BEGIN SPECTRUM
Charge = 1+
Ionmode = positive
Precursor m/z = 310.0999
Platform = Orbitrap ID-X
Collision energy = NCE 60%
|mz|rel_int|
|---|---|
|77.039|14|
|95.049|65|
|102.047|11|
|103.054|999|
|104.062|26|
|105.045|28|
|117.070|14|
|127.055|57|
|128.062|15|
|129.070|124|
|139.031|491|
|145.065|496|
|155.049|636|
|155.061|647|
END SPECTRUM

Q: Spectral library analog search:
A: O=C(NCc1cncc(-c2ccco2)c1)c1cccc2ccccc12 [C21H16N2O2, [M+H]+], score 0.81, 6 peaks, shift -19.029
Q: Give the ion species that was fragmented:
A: [M+H]+
Q: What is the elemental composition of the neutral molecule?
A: C19H16ClNO
Q: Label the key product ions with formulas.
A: 155.049 C11H7O+, 139.031 C8H8Cl+, 129.070 C10H9+, 127.055 C10H7+, 103.054 C8H7+
Q: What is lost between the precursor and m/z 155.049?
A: C8H10ClN
Q: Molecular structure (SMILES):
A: c1ccc(CCNC(=O)c2cccc3ccccc23)cc1Cl
Q: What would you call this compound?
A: N-[2-(3-chlorophenyl)ethyl]-1-naphthamide
